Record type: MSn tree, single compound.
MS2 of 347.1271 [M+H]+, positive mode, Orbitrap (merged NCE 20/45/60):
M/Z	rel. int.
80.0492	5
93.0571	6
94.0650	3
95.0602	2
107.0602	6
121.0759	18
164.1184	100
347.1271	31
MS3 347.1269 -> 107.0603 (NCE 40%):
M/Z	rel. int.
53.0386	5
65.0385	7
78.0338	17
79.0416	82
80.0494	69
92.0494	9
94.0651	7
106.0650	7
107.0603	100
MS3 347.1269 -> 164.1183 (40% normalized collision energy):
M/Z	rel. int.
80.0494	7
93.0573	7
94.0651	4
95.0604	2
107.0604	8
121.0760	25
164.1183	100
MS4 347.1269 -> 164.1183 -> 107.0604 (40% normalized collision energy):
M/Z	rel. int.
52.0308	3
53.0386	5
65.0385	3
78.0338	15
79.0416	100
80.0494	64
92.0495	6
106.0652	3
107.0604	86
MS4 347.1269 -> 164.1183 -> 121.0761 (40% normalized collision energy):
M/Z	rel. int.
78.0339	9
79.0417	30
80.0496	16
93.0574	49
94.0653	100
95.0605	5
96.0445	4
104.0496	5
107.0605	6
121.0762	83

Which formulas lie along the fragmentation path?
C17H20ClN4O2+ -(C11H13ClN2O2)-> C6H7N2+
C17H20ClN4O2+ -(C8H6ClNO2)-> C9H14N3+ -(C3H7N)-> C6H7N2+
C17H20ClN4O2+ -(C8H6ClNO2)-> C9H14N3+ -(C2H5N)-> C7H9N2+
- Based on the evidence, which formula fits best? C17H19ClN4O2
- Any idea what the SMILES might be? COc1cc(NC(=O)N2CCN(c3ccncc3)CC2)ccc1Cl
